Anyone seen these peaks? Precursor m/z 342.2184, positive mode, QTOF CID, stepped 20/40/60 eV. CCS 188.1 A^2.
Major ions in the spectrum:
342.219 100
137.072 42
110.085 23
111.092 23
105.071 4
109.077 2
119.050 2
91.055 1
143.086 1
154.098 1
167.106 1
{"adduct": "[M+H]+", "formula": "C20H27N3O2", "smiles": "Cc1ccccc1C1(CNC(=O)c2c(C)nn(C)c2C)CCOCC1"}
